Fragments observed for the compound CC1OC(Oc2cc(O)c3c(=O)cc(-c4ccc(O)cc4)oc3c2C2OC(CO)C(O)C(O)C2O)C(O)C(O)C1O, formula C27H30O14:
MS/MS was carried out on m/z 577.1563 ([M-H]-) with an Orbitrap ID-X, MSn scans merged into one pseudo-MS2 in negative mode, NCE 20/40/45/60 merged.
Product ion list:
{"data": [[297.039,1.00],[311.055,0.86],[283.060,0.74],[282.052,0.52],[117.035,0.32],[341.064,0.26],[577.154,0.25],[178.998,0.23],[295.023,0.15],[281.044,0.14],[77.040,0.13],[177.019,0.12],[269.044,0.12],[65.003,0.10],[415.101,0.09],[161.024,0.09],[293.044,0.09],[135.045,0.08],[79.019,0.08],[163.040,0.08]]}
